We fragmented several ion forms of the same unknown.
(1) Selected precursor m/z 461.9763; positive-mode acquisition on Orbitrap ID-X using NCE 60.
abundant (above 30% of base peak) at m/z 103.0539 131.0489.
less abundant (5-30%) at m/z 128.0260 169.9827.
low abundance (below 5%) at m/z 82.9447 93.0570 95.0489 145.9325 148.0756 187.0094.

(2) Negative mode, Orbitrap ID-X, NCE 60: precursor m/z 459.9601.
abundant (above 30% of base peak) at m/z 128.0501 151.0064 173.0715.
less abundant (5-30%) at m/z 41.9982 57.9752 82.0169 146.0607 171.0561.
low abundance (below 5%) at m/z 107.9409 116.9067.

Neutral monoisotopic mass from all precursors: 460.9690 from 461.9763 as [M+H]+; 460.9674 from 459.9601 as [M-H]-.
{"formula": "C18H15Cl4N3OS", "fragments": "from the [M-H]- precursor, 173.0715 C10H9N2O-; 171.0561 C10H7N2O-; 146.0607 C9H8NO-; 128.0501 C9H6N-; 57.9752 CNS-", "smiles": "O=C(C=Cc1ccccc1)NC(NC(=S)Nc1ccc(Cl)cc1)C(Cl)(Cl)Cl"}
